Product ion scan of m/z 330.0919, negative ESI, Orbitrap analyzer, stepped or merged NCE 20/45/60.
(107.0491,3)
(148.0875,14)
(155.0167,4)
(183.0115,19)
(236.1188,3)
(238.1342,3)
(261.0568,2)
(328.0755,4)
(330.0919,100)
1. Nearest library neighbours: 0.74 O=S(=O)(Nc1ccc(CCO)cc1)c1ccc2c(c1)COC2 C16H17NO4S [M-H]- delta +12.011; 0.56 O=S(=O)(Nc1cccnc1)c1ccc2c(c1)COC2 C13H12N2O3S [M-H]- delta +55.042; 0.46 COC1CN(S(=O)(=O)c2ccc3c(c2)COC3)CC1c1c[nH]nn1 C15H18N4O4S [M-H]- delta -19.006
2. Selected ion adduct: [M-H]-
3. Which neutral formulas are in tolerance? C16H17N3O3S (+0.3 ppm), C9H23ClN5O2PS (-2.1 ppm), C10H18N7O2PS (+3.5 ppm); 34 CHNOPSFCl formulas within 5 ppm
4. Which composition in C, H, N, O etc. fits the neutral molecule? C16H17N3O3S
5. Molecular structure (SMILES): O=S(=O)(Nc1cnc(CC2CC2)nc1)c1ccc2c(c1)COC2
